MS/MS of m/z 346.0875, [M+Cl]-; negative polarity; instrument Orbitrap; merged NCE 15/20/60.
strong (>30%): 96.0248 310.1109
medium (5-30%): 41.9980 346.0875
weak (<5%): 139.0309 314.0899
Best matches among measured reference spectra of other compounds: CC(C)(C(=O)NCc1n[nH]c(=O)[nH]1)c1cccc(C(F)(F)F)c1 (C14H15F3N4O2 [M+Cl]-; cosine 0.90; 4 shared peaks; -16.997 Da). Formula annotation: C16H14FN5O. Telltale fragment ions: 41.9980 = cyanate. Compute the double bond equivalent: 12. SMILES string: Cn1cc(-c2ncccc2CNC(=O)c2cncc(F)c2)cn1.
